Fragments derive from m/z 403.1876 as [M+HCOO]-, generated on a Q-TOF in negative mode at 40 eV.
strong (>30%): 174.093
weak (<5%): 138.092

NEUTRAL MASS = 358.1893
FORMULA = C20H26N2O4
SMILES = O=C(Cc1ccc(N2CCCC2=O)cc1)NC1CC(O)C12CCOCC2
